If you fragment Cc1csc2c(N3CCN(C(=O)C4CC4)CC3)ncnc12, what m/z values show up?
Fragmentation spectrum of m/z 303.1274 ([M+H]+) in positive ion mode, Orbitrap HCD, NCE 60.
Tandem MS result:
(41.039,6)(C3H5+) (55.054,6)(C4H7+) (56.049,18)(C3H6N+) (67.054,14) (69.033,44)(C4H5O+) (70.065,23)(C4H8N+) (71.060,9) (79.054,4) (95.049,8)(C6H7O+) (96.081,9)(C6H10N+) (138.091,69)(C8H12NO+) (151.032,7)(C7H7N2S+) (165.048,37) (166.044,12)(C7H8N3S+) (192.059,100)(C9H10N3S+) (235.102,29)(C11H15N4S+)
